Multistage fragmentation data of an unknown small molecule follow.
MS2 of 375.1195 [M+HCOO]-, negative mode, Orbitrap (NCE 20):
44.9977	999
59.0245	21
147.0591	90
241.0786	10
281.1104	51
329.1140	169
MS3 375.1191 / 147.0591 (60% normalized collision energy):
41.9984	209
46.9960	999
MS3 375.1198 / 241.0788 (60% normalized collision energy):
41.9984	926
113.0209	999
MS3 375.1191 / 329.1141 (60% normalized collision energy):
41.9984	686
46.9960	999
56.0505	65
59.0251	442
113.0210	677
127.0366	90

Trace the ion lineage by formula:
C16H21F2N2O4S-, minus C11H10F2O3 gives C5H11N2OS-
C16H21F2N2O4S-, minus CH2O2 gives C15H19F2N2O2S-
Question: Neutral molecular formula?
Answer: C15H20F2N2O2S
Question: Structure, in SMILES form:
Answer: CSCC(C)NC(=O)NC1CCOC1c1ccc(F)c(F)c1
